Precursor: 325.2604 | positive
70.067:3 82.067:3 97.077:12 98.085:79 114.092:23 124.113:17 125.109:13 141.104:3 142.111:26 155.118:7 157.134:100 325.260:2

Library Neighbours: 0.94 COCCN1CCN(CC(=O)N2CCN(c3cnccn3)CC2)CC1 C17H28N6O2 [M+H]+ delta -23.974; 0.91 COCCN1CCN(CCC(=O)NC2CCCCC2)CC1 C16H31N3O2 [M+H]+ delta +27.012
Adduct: [M+H]+
Candidate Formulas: C10H32N10S (-0.3 ppm), C17H32N4O2 (+1.8 ppm), C12H33ClN8 (+4.5 ppm), C12H30F2N8 (-9.3 ppm); 7 CHNOPSFCl formulas within 10 ppm
Formula: C17H32N4O2
Smiles: COCCN1CCN(CC(=O)NC2CCN(C3CC3)CC2)CC1
Name: N-(1-cyclopropylpiperidin-4-yl)-2-[4-(2-methoxyethyl)piperazin-1-yl]acetamide
Instrument: Bruker timsTOF Pro 2
Collision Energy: 40 eV
Ccs: 187.8
